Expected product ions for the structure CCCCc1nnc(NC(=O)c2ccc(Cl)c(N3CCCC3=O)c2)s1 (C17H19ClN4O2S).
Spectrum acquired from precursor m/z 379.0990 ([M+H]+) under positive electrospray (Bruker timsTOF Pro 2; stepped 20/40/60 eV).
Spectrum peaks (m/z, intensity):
91.0181 : 30; 130.0654 : 34 "C9H8N+"; 157.0525 : 25; 158.0606 : 849 "C10H8NO+"; 159.0317 : 71; 166.0059 : 22 "C8H5ClNO+"; 186.0556 : 296 "C11H8NO2+"; 194.0005 : 30 "C9H5ClNO2+"; 194.0371 : 24 "C10H9ClNO+"; 222.0323 : 999 "C11H9ClNO2+"
379.1001 : 487 "C17H20ClN4O2S+"
CCS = 195.6
